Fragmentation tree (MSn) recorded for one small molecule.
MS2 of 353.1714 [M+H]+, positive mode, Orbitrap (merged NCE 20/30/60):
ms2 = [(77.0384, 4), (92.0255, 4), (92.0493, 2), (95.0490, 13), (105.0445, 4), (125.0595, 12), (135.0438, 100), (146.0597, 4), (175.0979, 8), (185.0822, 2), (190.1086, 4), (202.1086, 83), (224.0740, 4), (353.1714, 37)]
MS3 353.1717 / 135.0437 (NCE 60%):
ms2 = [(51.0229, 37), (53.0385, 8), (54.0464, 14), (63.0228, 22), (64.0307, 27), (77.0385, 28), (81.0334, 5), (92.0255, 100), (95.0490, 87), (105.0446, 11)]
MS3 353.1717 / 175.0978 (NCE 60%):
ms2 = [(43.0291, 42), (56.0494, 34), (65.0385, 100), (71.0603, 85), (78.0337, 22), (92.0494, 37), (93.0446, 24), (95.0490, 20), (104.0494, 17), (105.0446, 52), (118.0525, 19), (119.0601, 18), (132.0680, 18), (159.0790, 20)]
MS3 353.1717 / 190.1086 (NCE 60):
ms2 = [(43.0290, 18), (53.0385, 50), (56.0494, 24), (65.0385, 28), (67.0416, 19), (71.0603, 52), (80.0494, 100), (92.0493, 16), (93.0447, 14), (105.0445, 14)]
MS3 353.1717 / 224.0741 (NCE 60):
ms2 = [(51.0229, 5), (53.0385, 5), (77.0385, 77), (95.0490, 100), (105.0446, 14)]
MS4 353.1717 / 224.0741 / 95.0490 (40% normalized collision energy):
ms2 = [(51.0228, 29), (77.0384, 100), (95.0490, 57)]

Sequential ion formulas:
C18H21N6O2+, minus C10H14N6 gives C8H7O2+
C18H21N6O2+, minus C9H10N2O2 gives C9H11N4+
C18H21N6O2+, minus C9H9NO2 gives C9H12N5+
1. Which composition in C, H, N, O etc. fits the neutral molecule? C18H20N6O2
2. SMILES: c1cc(OC)ccc1C(=O)N1Cc2cn[nH]c2C(c2n[nH]c(CC)n2)C1
